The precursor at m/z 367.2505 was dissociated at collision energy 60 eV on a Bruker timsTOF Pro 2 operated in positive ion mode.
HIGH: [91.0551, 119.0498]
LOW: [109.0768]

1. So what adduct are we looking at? [M+H]+
2. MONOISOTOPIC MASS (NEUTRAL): 366.2420
3. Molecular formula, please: C22H30N4O
4. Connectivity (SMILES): Cn1nccc1C1CCCN(Cc2cccc(C(=O)N3CCCCC3)c2)C1
